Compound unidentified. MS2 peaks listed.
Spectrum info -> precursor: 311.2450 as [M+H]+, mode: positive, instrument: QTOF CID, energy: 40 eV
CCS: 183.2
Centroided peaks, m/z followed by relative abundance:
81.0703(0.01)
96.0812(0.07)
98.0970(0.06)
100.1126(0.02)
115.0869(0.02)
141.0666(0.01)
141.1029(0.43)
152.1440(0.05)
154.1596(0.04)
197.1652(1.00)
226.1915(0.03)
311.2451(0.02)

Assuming [M+H]+, subtracting the adduct gives 311.2450 - 1.0073 = 310.2377 Da for the neutral.
Candidate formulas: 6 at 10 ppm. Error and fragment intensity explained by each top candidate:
C16H30N4O2 +2.7 ppm, 98%
C9H27FN10O +7.7 ppm, 6%
C11H28F2N8 -8.9 ppm, 7%
Note: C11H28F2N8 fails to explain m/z 141.0666, but C16H30N4O2 accounts for it as C6H9N2O2+.
Going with C16H30N4O2 here - most fragments fit it, +2.7 ppm off, RDBE 4.
The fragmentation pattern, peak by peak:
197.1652 C11H21N2O+, loss of C5H10N2O
154.1596 C10H20N+, loss of C6H11N3O2
152.1440 C10H18N+, loss of C6H13N3O2
141.1029 C7H13N2O+, loss of C9H18N2O
98.0970 C6H12N+, loss of C10H19N3O2
96.0812 C6H10N+, loss of C10H21N3O2
Cleaved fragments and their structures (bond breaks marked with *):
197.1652 *C(=O)NCC1CCCN(CC(C)C)C1
154.1596 *CC1CCCN(CC(C)C)C1
152.1440 *CC1CCCN(CC(C)C)C1
141.1029 *C(=O)NCC1CCCN(*)C1
Hit: 3-ethyl-N-{[1-(2-methylpropyl)piperidin-3-yl]methyl}-4-oxoimidazolidine-1-carboxamide, C16H30N4O2, CCN1CN(C(=O)NCC2CCCN(CC(C)C)C2)CC1=O
